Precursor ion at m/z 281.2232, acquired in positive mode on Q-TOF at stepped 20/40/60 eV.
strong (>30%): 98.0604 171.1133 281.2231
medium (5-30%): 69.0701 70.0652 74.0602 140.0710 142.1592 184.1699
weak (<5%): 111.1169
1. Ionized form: [M+H]+
2. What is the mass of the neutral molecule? 280.2151
3. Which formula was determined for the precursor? C16H29N2O2+
4. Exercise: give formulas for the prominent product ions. 184.1699 C11H22NO+; 171.1133 C8H15N2O2+; 142.1592 C9H20N+; 98.0604 C5H8NO+; 74.0602 C3H8NO+
5. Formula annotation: C16H28N2O2
6. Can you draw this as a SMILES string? CN(C(=O)CC1CCCC(=O)N1)C1CCC(C)(C)CC1
